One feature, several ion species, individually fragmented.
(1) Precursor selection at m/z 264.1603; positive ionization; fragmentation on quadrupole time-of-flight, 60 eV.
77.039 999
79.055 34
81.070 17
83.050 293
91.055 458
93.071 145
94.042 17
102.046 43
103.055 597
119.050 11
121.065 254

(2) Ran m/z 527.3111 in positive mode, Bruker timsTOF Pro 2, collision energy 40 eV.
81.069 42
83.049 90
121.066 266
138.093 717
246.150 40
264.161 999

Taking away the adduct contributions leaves 263.1530 from 264.1603 as [M+H]+, 263.1519 from 527.3111 as [2M+H]+.
Formula: C15H21NO3. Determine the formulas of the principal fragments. from the [2M+H]+ precursor, 264.161 C15H22NO3+, 138.093 C8H12NO+, 121.066 C8H9O+, 83.049 C5H7O+, 81.069 C6H9+. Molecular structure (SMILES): O=C(CC1CCOCC1)NCCc1cccc(O)c1.
